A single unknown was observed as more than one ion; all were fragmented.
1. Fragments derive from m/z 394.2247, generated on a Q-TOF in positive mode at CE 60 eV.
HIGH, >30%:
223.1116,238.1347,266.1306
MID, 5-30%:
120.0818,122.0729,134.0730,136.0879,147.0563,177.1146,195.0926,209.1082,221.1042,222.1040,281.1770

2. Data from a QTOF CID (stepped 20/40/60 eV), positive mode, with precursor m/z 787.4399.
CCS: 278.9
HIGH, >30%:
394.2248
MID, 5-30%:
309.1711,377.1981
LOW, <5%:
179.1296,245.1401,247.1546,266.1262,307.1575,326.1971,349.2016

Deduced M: 393.2174 from 394.2247 as [M+H]+; 393.2163 from 787.4399 as [2M+H]+.
formula	C22H27N5O2
fragments	from the [2M+H]+ precursor, 394.2248 C22H28N5O2+, 377.1981 C22H25N4O2+, 349.2016 C21H25N4O+, 309.1711 C18H21N4O+, 245.1401 C13H17N4O+
name	2-amino-N-[6-(4-cyclopropanecarbonylpiperazin-1-yl)pyridin-3-yl]-2-(2-methylphenyl)acetamide
smiles	Cc1ccccc1C(N)C(=O)Nc1ccc(N2CCN(C(=O)C3CC3)CC2)nc1
